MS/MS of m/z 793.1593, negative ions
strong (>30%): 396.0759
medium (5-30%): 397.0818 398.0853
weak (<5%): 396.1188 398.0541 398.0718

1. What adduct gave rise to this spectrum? [2M-H]-
2. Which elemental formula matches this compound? C18H15N5O4S
3. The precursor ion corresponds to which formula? C36H29N10O8S2-
4. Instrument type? Bruker timsTOF Pro 2
5. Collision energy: 20 eV
6. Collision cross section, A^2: 258.5
